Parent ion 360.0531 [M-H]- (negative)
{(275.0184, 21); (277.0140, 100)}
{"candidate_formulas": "C15H12ClF4N3O (-0.3 ppm), C10H20NO9PS (+2.0 ppm), C13H11N7O4S (+2.9 ppm); 62 CHNOPSFCl formulas within 5 ppm", "formula": "C15H12ClF4N3O", "precursor_ion": "C15H11ClF4N3O-", "groups": "amide; benzene ring; imidazole; trifluoromethyl; aryl fluoride; aryl chloride", "smiles": "Cn1cc(C(F)(F)F)nc1-c1cc(C(=O)NC2CC2)c(Cl)cc1F", "instrument": "Orbitrap ID-X", "collision_energy": "20% (normalized)"}
